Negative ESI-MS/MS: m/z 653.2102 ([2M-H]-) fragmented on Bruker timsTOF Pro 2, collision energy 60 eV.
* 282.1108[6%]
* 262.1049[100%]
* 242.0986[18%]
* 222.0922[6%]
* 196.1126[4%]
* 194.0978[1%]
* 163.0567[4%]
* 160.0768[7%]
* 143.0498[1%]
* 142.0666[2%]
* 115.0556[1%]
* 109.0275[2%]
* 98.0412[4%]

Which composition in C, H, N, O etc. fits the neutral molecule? C16H16F3NO3. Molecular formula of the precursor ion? C32H31F6N2O6-. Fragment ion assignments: 262.1049 C15H14F2NO-, 242.0986 C15H13FNO-, 160.0768 C10H10NO-. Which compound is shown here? 1-(2,3-dihydro-1H-indene-5-carbonyl)-3-(trifluoromethyl)pyrrolidine-3-carboxylic acid. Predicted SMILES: O=C(c1ccc2c(c1)CCC2)N1CCC(C(=O)O)(C(F)(F)F)C1.
